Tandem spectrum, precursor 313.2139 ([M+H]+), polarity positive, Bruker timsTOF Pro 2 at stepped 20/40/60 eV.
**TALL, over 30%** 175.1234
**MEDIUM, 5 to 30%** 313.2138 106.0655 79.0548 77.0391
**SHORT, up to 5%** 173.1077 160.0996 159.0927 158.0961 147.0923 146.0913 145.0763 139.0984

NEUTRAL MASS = 312.2062
PRECURSOR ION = C17H25N6+
FRAGMENTS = 175.1234 C11H15N2+, 173.1077 C11H13N2+, 106.0655 C7H8N+, 77.0391 C6H5+
FORMULA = C17H24N6
RDBE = 9
GROUPS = pyridine; pyrrolidine; pyrimidine
NAME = N2,N2-dimethyl-N4-{[6-methyl-2-(pyrrolidin-1-yl)pyridin-3-yl]methyl}pyrimidine-2,4-diamine
SMILES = Cc1ccc(CNc2ccnc(N(C)C)n2)c(N2CCCC2)n1
